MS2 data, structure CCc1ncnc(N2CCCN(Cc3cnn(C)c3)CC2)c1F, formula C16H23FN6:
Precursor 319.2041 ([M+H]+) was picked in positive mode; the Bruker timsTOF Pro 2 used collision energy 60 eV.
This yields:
95.0611=1.000[C5H7N2+]  112.0434=0.034[C5H5FN2+]  126.0597=0.028[C6H7FN2+]  127.0673=0.054[C6H8FN2+]  141.0825=0.020  154.0782=0.054[C7H9FN3+].
CCS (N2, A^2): 167.8
